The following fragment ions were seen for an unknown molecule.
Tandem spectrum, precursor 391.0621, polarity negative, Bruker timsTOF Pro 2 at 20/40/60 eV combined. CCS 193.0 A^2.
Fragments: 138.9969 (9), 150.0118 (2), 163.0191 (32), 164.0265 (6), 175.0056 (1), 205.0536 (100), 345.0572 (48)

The [M+HCOO]- assignment implies a neutral mass of 391.0621 - 44.9982 = 346.0639 Da.
Taking C16H15ClN4OS from the 122 candidates at 10 ppm (-4.7 ppm error, RDBE 11).
Fragment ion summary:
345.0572 C16H14ClN4OS-, loss of formic acid from the adduct (CH2O2)
205.0536 C11H10ClN2-, loss of C6H6N2O3S
164.0265 C9H7ClN-, loss of C8H9N3O3S
138.9969 C5H3N2OS-, loss of C12H13ClN2O2
Structural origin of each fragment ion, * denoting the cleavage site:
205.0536 *N1CCn2c(cc3c(Cl)cccc32)C1
138.9969 *C(=O)NCc1cscn1
The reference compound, O=C(NCc1cscn1)N1CCn2c(cc3c(Cl)cccc32)C1, has the formula C16H15ClN4OS.
